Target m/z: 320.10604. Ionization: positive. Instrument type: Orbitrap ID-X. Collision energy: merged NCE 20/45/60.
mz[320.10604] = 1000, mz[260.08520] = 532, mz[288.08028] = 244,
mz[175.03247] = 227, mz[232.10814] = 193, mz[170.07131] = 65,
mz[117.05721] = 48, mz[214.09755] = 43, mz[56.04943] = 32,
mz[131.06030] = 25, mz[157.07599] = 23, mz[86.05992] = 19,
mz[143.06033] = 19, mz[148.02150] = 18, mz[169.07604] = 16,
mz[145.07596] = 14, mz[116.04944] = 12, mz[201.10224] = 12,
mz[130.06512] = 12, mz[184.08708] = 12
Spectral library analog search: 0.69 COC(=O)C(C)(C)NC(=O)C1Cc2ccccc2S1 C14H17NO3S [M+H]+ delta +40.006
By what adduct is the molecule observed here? [M+H]+
Best-fit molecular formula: C15H17N3O3S
What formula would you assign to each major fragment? 288.08028 C14H14N3O2S+, 260.08520 C13H14N3OS+, 214.09755 C12H12N3O+, 175.03247 C9H7N2S+, 170.07131 C10H8N3+, 56.04943 C3H6N+
Top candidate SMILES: COC(=O)CSc1nc(N2CCOCC2)c2ccccc2n1
